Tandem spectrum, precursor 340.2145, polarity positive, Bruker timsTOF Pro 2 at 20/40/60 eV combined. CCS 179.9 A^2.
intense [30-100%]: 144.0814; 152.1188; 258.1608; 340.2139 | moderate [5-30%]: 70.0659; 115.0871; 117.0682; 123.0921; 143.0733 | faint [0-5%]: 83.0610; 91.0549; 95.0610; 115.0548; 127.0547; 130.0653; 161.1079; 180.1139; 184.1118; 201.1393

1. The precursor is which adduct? [M+H]+
2. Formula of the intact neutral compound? C19H25N5O
3. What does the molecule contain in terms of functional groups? amide, secondary amine, benzene ring, indole, pyrazole
4. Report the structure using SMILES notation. Cc1cnn(CC(C)NCC(=O)NCCc2c[nH]c3ccccc23)c1
